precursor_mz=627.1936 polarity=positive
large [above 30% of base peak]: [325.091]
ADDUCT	[2M+Na]+
FORMULA	C14H14N4O4
PRECURSOR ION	C28H28N8NaO8+
INSTRUMENT	Bruker timsTOF Pro 2
COLLISION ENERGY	20 eV
CCS	220.5
